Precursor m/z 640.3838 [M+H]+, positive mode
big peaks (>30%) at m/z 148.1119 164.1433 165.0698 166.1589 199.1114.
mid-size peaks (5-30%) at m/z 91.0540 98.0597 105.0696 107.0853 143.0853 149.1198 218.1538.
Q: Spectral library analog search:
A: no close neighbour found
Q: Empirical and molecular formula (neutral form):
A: C37H53NO8
Q: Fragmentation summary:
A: 218.1538 C14H20NO+, 166.1589 C11H20N+, 164.1433 C11H18N+, 148.1119 C10H14N+, 98.0597 C5H8NO+
Q: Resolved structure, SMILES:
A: CON=C1CC2(CC3CC(CC=C(C)CC(C)C=CC=C4COC5C(O)C(C)=CC(C(=O)O3)C45O)O2)OC(C(C)=CC(C)C)C1C
Q: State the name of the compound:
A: Moxidectin
Q: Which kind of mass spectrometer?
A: Orbitrap ID-X, MSn scans merged into one pseudo-MS2
Q: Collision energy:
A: stepped or merged NCE 15/20/40/60
